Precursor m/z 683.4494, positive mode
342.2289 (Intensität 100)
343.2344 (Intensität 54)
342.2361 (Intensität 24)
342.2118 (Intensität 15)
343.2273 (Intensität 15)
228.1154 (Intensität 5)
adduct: [2M+H]+
neutral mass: 341.2216
formula: C19H27N5O
fragments: 342.2289 C19H28N5O+; 228.1154 C13H14N3O+
name: 5-{4-[2-(4-ethylpiperazin-1-yl)-2-oxoethyl]piperidin-1-yl}pyridine-2-carbonitrile
smiles: CCN1CCN(C(=O)CC2CCN(c3ccc(C#N)nc3)CC2)CC1
instrument: Bruker timsTOF Pro 2
collision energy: 40 eV
